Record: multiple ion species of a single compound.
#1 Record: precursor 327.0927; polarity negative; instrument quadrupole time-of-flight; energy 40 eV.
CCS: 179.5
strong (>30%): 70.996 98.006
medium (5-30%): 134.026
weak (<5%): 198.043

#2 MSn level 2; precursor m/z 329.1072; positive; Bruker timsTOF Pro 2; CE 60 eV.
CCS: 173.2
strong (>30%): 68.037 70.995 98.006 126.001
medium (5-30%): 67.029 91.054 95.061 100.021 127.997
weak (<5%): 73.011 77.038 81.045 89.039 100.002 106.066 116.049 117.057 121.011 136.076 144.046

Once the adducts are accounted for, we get 328.1000 from 327.0927 as [M-H]-, 328.0999 from 329.1072 as [M+H]+.
Q: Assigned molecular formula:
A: C16H16N4O2S
Q: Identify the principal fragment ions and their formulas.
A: from the [M-H]- precursor, 134.026 C7H4NO2-, 98.006 C4H4NS-
Q: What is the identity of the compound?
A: N-{3-[2-(1H-imidazol-1-yl)ethoxy]phenyl}-4-methyl-1,3-thiazole-5-carboxamide
Q: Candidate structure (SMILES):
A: c1c(NC(=O)c2scnc2C)cccc1OCCn1ccnc1
